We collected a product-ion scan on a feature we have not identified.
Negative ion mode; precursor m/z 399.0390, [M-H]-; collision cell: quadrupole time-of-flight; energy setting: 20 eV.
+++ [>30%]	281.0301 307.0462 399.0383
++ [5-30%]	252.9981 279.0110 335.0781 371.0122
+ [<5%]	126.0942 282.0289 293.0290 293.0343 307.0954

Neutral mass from [M-H]-: 399.0390 + 1.0073 = 400.0463 Da.
Allowing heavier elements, C16H21BrN2O3S fits at +1.6 ppm (RDBE 7).
Breaking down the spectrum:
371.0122 C14H16BrN2O3S-, loss of ethylene (C2H4)
335.0781 C16H20BrN2O-, loss of sulfur dioxide (O2S)
307.0462 C14H16BrN2O-, loss of C2H4O2S
293.0290 C13H14BrN2O-, loss of C3H6O2S
281.0301 C12H14BrN2O-, loss of C4H6O2S
252.9981 C10H10BrN2O-, loss of C6H10O2S
For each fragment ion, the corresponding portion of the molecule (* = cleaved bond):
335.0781 *CCN(CC*)CC(=O)NC1(c2ccc(Br)cc2)CCC1
281.0301 *N(*)CC(=O)NC1(c2ccc(Br)cc2)CCC1
Everything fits O=C(CN1CCS(=O)(=O)CC1)NC1(c2ccc(Br)cc2)CCC1, a C16H21BrN2O3S molecule.
